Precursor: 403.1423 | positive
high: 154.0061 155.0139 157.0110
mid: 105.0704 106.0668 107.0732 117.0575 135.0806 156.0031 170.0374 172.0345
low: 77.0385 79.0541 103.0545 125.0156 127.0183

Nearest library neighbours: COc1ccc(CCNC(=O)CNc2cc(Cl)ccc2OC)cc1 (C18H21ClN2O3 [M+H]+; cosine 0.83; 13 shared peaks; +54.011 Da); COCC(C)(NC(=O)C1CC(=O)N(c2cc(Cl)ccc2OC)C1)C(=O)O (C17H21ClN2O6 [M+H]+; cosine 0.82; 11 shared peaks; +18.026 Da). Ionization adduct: [M+H]+. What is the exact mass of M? 402.1346. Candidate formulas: C21H23ClN2O4 (+1.0 ppm), C12H19FN10O3S (+1.0 ppm), C15H21F2N6O3P (-7.6 ppm), C13H23F5O8 (+9.2 ppm); 167 CHNOPSFCl formulas within 10 ppm. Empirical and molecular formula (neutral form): C21H23ClN2O4. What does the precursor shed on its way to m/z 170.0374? C13H15NO3. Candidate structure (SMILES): COc1ccc(CCNC(=O)C2CC(=O)N(c3cc(Cl)ccc3OC)C2)cc1. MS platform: Bruker timsTOF Pro 2. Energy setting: 60 eV. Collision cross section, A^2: 188.6.
